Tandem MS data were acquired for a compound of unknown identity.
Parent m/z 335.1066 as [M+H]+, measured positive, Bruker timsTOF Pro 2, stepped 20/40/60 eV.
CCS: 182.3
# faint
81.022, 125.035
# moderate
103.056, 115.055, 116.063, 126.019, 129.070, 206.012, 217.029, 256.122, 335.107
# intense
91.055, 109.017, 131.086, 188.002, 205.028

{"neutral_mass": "334.0987", "precursor_ion": "C16H19N2O4S+", "fragments": "188.002 C6H6NO4S+, 131.086 C10H11+, 91.055 C7H7+", "formula": "C16H18N2O4S", "rdbe": "9", "groups": "amide, sulfone, benzene ring", "smiles": "CS(=O)(=O)Cc1nc(C(=O)NCC2(c3ccccc3)CC2)co1"}
